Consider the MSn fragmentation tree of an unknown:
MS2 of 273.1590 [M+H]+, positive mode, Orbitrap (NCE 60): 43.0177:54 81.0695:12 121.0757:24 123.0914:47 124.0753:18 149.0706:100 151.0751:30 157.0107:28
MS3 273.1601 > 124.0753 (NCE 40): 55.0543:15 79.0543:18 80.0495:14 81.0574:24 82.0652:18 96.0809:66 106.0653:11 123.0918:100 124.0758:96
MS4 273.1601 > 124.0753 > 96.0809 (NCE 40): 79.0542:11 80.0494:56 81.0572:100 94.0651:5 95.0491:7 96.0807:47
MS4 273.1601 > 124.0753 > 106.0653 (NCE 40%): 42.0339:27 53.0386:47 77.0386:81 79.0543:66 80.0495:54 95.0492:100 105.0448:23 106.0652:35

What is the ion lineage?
C16H21N2O2+ -(C9H11NO)-> C7H10NO+ -(CO)-> C6H10N+
C16H21N2O2+ -(C9H11NO)-> C7H10NO+ -(H2O)-> C7H8N+
What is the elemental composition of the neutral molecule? C16H20N2O2
Resolved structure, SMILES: Cc1ccc(NC(=O)c2cc(C(C)C)oc2C)c(C)n1
